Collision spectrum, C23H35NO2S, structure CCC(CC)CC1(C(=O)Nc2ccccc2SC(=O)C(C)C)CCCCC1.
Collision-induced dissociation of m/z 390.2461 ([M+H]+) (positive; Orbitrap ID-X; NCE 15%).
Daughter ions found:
#m/z	相対強度	帰属
71.0855	12.0	C5H11+
83.0856	12.1	C6H11+
85.1012	11.8	C6H13+
97.1012	100.0	C7H13+
111.1169	94.8	C8H15+
125.1326	12.8	C9H17+
167.1797	41.9	C12H23+
196.0794	12.8	C10H14NOS+
